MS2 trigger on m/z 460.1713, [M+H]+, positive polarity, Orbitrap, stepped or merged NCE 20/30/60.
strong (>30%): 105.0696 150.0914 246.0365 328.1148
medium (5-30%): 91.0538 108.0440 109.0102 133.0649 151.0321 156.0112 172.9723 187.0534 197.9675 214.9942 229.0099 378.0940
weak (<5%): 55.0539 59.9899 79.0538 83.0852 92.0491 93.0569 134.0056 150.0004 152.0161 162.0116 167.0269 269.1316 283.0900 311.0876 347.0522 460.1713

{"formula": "C23H29N3O3S2", "groups": "amide, aniline nitrogen, sulfonamide, benzene ring", "smiles": "CN(C1CCCCC1)S(=O)(=O)c1ccc(NC(=S)NC(=O)CCc2ccccc2)cc1"}
